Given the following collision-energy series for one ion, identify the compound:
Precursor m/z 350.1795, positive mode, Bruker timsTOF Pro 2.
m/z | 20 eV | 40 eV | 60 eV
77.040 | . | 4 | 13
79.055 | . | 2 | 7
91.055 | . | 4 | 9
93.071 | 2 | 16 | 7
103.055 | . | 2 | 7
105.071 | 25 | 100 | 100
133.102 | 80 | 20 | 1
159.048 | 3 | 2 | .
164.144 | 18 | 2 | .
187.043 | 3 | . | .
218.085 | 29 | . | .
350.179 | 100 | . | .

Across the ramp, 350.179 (C19H28NO3S+) is the base peak at the low end and 105.071 (C8H9+) at the high end.
Which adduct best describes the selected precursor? [M+H]+. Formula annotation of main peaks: 218.085 C9H16NO3S+; 164.144 C11H18N+; 133.102 C10H13+; 105.071 C8H9+; 93.071 C7H9+; 77.040 C6H5+. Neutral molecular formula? C19H27NO3S. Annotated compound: N-methyl-N-[1-(4-methylphenyl)propan-2-yl]-6,6-dioxo-6lambda6-thiaspiro[2.5]octane-1-carboxamide. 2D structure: Cc1ccc(CC(C)N(C)C(=O)C2CC23CCS(=O)(=O)CC3)cc1.
